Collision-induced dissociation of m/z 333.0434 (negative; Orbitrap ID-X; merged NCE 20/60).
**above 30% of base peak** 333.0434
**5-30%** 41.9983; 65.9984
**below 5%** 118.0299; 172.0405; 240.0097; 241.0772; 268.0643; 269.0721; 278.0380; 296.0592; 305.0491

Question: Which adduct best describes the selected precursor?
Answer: [M-H]-
Question: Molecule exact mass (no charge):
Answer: 334.0509
Question: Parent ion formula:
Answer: C19H10ClN2O2-
Question: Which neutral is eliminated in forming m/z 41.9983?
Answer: C18H10ClNO
Question: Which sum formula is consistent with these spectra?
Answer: C19H11ClN2O2
Question: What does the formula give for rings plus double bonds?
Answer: 15
Question: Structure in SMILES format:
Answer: N#Cc1c(-c2ccccc2Cl)c2c([nH]c1=O)-c1ccccc1OC2
